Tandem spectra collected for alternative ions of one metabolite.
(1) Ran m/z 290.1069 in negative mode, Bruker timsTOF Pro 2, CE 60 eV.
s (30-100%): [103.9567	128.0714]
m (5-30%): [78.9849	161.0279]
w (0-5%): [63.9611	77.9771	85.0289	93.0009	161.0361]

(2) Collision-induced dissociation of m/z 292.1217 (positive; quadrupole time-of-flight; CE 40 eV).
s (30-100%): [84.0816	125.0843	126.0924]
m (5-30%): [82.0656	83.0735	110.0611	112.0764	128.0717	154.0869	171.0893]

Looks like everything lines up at 291.1142 from 290.1069 as [M-H]-; 291.1144 from 292.1217 as [M+H]+ neutral.
Question: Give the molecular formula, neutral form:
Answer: C12H21NO5S
Question: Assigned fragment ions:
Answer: from the [M+H]+ precursor, 128.0717 C6H10NO2+, 126.0924 C7H12NO+, 125.0843 C7H11NO+, 112.0764 C6H10NO+, 84.0816 C5H10N+
Question: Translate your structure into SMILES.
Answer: CC(C)CS(=O)(=O)CC(=O)N1CCC(C)(C(=O)O)C1
